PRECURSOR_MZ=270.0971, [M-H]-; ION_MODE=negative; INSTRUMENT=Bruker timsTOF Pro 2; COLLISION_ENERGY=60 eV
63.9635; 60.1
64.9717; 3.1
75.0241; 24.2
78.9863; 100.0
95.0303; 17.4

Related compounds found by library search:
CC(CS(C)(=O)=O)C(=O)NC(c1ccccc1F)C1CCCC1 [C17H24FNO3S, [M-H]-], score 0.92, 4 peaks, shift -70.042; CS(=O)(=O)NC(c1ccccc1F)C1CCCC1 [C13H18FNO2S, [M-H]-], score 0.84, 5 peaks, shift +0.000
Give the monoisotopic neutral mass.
271.1042
Formulas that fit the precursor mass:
C13H18FNO2S (+0.5 ppm), C10H19F2NO3S (-3.7 ppm), C8H21N3O3S2 (+7.2 ppm), C9H18FNO7 (-8.7 ppm); 21 CHNOPSFCl formulas within 10 ppm
Deduce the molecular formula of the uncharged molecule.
C13H18FNO2S
Looking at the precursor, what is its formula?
C13H17FNO2S-
Neutral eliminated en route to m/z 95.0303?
C7H13NO2S
From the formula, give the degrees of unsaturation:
5
Which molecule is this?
N-[cyclopentyl(3-fluorophenyl)methyl]methanesulfonamide
Canonical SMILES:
CS(=O)(=O)NC(c1cccc(F)c1)C1CCCC1
